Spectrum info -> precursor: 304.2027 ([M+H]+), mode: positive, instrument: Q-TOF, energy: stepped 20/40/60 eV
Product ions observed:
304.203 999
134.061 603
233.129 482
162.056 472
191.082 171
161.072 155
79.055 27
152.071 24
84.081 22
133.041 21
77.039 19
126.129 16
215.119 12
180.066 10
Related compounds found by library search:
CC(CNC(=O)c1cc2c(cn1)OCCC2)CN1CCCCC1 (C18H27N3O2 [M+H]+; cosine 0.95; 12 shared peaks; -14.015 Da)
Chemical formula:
C17H25N3O2
Deduce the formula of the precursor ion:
C17H26N3O2+
Output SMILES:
CC(CNC(=O)c1cc2c(cn1)OCCC2)CN1CCCC1
